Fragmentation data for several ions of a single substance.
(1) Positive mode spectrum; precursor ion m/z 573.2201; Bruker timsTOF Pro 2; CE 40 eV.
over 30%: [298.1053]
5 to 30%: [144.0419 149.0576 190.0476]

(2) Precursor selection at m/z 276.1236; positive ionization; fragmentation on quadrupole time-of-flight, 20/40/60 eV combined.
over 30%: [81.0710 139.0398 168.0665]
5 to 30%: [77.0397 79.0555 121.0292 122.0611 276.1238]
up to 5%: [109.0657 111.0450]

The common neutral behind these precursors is 275.1154 from 573.2201 as [2M+Na]+, 275.1163 from 276.1236 as [M+H]+.
Question: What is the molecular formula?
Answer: C15H17NO4
Question: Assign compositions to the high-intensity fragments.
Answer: from the [M+H]+ precursor, 168.0665 C8H10NO3+; 139.0398 C7H7O3+; 122.0611 C7H8NO+; 81.0710 C6H9+; 79.0555 C6H7+
Question: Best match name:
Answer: 5-[(1R,3r,5S)-bicyclo[3.1.0]hexane-3-carbonyl]-4H,5H,6H,7H-furo[3,2-c]pyridine-4-carboxylic acid
Question: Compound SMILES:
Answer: O=C(O)C1c2ccoc2CCN1C(=O)C1CC2CC2C1
